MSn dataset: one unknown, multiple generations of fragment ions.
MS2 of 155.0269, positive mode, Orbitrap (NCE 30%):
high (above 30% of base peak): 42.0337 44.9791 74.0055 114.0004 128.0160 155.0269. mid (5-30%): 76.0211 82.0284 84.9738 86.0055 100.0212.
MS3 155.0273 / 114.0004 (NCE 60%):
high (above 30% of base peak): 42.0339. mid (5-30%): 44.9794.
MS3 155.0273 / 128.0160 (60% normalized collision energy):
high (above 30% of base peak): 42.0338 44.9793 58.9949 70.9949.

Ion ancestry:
C6H7N2OS+, minus C2H3N gives C4H4NOS+
C6H7N2OS+, minus CHN gives C5H6NOS+
Question: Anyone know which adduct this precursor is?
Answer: [M+H-H2O]+
Question: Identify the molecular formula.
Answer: C6H8N2O2S
Question: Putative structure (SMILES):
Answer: CNc1snc(C)c1C(=O)O
